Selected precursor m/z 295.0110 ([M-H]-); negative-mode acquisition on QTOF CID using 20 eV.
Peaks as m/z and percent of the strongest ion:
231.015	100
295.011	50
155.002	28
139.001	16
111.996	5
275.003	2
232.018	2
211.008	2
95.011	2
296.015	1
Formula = C10H8ClF3N2O3
Smiles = O=C(O)CC(NC(=O)c1ccncc1Cl)C(F)(F)F
